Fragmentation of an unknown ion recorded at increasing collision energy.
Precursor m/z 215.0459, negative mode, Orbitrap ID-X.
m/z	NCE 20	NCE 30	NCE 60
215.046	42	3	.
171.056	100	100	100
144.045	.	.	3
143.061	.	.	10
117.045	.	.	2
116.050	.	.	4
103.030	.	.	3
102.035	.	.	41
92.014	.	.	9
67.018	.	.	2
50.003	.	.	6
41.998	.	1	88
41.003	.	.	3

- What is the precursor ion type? [M-H]-
- What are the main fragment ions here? 171.056 C10H7N2O-, 41.998 CNO-
- Formula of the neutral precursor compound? C11H8N2O3
- SMILES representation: O=C(O)c1ccc(-c2cccnc2)[nH]c1=O
